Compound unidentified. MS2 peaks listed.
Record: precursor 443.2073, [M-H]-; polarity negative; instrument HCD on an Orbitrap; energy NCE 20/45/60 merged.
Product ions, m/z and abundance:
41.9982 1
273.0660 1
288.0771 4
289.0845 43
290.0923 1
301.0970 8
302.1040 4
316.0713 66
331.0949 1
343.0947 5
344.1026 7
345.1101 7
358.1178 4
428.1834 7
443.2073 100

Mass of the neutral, [M-H]- basis: 443.2073 + 1.0073 = 444.2146 Da
73 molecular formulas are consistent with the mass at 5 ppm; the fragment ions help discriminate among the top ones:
C14H28F4N10S -2.1 ppm, 79%
C23H32ClF3N2O -2.1 ppm, 63%
C18H38ClN2O6P -2.3 ppm, 62%
C16H26F2N10O3 -2.6 ppm, 59%
C26H28N4O3 -3.5 ppm, 100%
m/z 41.9982 -> CNO- (from C26H28N4O3); no match within C14H28F4N10S.
Fragment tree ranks C26H28N4O3 first (-3.5 ppm, RDBE 15).
What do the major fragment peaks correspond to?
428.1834 C25H24N4O3-, loss of a methyl radical (CH3)
358.1178 C21H16N3O3-, loss of piperidine (C5H11N)
345.1101 C20H15N3O3-, loss of C6H12N
344.1026 C20H14N3O3-, loss of C6H13N
343.0947 C20H13N3O3-, loss of C6H14N
316.0713 C18H10N3O3-, loss of C8H17N
302.1040 C19H14N2O2-, loss of C7H13N2O
301.0970 C19H13N2O2-, loss of C7H14N2O
288.0771 C17H10N3O2-, loss of C9H17NO
Likely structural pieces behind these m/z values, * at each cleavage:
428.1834 *Oc1ccc2[nH]cc(C=C3C(=O)Nc4ccc(NC(=O)CCN5CCCCC5)cc43)c2c1
358.1178 *CCC(=O)Nc1ccc2c(c1)C(=Cc1c[nH]c3ccc(OC)cc13)C(=O)N2
345.1101 *CC(=O)Nc1ccc2c(c1)C(=Cc1c[nH]c3ccc(OC)cc13)C(=O)N2
344.1026 *CC(=O)Nc1ccc2c(c1)C(=Cc1c[nH]c3ccc(OC)cc13)C(=O)N2
So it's COc1ccc2[nH]cc(C=C3C(=O)Nc4ccc(NC(=O)CCN5CCCCC5)cc43)c2c1, which fits C26H28N4O3.
What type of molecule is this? Carboxylic acids and derivatives / Amino acids, peptides, and analogues
